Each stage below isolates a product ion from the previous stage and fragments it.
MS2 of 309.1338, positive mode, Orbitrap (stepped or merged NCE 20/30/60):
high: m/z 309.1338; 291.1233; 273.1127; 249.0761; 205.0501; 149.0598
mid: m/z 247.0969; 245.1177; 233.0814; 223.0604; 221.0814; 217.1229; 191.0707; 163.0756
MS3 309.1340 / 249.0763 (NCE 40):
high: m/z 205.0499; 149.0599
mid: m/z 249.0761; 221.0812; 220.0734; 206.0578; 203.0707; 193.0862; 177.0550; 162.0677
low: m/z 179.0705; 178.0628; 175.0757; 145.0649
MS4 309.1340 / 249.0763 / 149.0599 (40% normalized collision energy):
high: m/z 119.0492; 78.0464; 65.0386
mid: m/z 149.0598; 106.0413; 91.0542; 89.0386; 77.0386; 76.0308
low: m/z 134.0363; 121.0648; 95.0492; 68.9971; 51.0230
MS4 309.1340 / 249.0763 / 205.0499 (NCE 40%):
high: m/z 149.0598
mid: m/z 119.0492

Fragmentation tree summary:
C16H21O6+, minus C3H8O gives C13H13O5+, minus C4H4O3 gives C9H9O2+
C16H21O6+, minus C3H8O gives C13H13O5+, minus C2H4O gives C11H9O4+
1. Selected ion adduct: [M+H]+
2. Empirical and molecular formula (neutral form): C16H20O6
3. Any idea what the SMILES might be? O(C)c1cc(OC)c2c(=O)oc(CC(O)CC(C)O)cc2c1
